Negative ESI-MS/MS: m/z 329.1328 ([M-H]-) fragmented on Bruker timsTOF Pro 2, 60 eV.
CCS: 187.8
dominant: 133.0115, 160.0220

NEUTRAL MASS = 330.1402
FORMULA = C18H22N2O2S
PRECURSOR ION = C18H21N2O2S-
SMILES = CC(C(=O)NCc1nc(-c2ccccc2)cs1)C1CCOCC1
